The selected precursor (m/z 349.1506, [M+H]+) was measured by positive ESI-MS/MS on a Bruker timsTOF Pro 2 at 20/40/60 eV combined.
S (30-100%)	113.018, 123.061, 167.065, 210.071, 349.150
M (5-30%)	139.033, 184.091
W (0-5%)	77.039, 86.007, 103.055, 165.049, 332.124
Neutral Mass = 348.1420
Fragments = 123.061 C8H8F+
Formula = C17H21FN4OS
Rdbe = 9
Smiles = Cc1ccc(CNC(=O)NC2CCN(c3nccs3)CC2)cc1F
